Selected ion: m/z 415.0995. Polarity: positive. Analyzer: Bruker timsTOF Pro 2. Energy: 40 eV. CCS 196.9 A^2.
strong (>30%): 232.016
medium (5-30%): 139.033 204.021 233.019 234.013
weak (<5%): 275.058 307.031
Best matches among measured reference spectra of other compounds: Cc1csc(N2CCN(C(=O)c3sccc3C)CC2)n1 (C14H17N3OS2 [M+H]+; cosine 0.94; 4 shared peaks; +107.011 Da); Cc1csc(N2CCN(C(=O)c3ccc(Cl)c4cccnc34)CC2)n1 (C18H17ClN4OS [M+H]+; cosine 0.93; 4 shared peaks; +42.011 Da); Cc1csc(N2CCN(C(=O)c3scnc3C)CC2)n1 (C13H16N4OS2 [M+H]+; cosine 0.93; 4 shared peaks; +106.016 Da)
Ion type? [M+H]+
What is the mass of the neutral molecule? 414.0917
Molecular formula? C20H19ClN4O2S
Top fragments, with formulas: 307.031 C14H12ClN2O2S+; 232.016 C12H7ClNO2+; 204.021 C11H7ClNO+; 139.033 C6H7N2S+
Best-matching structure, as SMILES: Cn1cc(C2CSCCN2C(=O)c2ccc(Oc3ccc(Cl)cn3)cc2)cn1
